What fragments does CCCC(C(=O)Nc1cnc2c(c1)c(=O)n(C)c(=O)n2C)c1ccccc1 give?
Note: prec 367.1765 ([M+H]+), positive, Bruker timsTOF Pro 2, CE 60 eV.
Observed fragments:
mz:91.0547 int:100 [C7H7+]
mz:93.0451 int:26
mz:94.0530 int:10
mz:95.0609 int:17
mz:119.0858 int:7 [C9H11+]
mz:121.0399 int:5
mz:121.0640 int:6 [C8H9O+]
mz:122.0480 int:19
mz:122.0717 int:29
mz:123.0553 int:13
mz:135.0432 int:7
mz:147.0814 int:27 [C10H11O+]
mz:148.0510 int:5 [C7H6N3O+]
mz:149.0351 int:5
mz:150.0668 int:43 [C7H8N3O+]
mz:176.0455 int:9 [C8H6N3O2+]
mz:179.0698 int:12
mz:192.0646 int:7
mz:206.0806 int:13
mz:207.0881 int:22 [C9H11N4O2+]
CCS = 196.4
